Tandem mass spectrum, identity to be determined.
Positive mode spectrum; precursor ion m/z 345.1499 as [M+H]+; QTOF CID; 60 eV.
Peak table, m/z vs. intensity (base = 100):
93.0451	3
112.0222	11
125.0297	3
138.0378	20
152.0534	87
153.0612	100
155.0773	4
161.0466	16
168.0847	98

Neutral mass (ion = [M+H]+): 345.1499 - 1.0073 = 344.1426 Da.
For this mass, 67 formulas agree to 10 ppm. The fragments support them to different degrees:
C13H21FN6O2S -1.3 ppm, 99%
C16H20N6OS +2.0 ppm, 99%
C14H25N4O2PS -2.8 ppm, 100%
C15H25ClN4OS -3.3 ppm, 94%
C11H20F4N6S +5.8 ppm, 94%
Fragment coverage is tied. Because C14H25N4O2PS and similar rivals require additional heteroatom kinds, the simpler C16H20N6OS is chosen (+2.0 ppm; RDBE 10).
Going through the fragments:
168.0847 C9H14NS+, loss of C7H7N5O
161.0466 C7H5N4O+, loss of C9H16N2S
153.0612 C8H11NS+, loss of C8H10N5O
152.0534 C8H10NS+, loss of C8H11N5O
138.0378 C7H8NS+, loss of C9H13N5O
The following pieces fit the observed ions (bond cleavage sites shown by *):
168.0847 *CCc1nc(C(C)(C)C)cs1
161.0466 *C(=O)c1nc2nccc(C)n2n1
153.0612 *Cc1nc(C(C)(C)C)cs1
152.0534 *Cc1nc(C(C)(C)C)cs1
These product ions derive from Cc1ccnc2nc(C(=O)NCCc3nc(C(C)(C)C)cs3)nn12, molecular formula C16H20N6OS.
